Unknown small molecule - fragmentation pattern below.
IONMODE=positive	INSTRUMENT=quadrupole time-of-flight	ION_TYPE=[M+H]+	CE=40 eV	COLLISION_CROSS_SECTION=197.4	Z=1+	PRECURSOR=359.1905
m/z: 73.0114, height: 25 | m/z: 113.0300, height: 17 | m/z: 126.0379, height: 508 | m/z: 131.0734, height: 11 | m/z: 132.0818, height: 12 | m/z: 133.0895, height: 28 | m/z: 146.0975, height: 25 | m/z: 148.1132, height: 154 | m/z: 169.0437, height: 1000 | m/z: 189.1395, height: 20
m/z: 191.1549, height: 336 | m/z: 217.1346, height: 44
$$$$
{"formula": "C19H26N4OS", "smiles": "Cc1ccc(C)c(N2CCN(C(=O)NCCc3ncc(C)s3)CC2)c1"}
